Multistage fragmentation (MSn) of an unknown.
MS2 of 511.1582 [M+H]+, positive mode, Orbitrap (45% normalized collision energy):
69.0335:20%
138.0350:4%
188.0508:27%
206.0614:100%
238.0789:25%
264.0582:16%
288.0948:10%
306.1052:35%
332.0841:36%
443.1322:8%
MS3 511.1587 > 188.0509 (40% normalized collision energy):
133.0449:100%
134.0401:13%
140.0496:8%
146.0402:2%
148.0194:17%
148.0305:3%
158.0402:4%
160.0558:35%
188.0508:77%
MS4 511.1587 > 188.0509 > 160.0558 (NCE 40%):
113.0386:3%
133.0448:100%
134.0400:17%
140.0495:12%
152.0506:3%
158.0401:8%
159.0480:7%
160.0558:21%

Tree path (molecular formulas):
C26H22F3N4O4+ -(C15H15F2N3O3)-> C11H7FNO+ -(CO)-> C10H7FN+
Q: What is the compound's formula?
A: C26H21F3N4O4
Q: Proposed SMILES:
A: O=C(Nc1cc(Oc2cc(F)c(NC(=O)C3(C(=O)Nc4ccc(F)cc4)CC3)cc2F)ccn1)C1CC1
Q: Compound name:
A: Altiratinib
